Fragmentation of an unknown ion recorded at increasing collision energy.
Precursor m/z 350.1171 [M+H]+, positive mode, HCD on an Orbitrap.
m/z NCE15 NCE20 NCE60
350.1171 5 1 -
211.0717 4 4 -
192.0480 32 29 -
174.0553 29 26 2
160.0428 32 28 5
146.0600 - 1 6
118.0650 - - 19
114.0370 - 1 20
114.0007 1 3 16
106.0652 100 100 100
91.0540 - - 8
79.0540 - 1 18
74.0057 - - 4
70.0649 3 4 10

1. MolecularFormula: C16H19N3O4S
2. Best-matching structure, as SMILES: CC1(C)SC2C(NC(=O)C(N)c3ccccc3)C(=O)N2C1C(=O)O
3. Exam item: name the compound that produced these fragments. Ampicillin
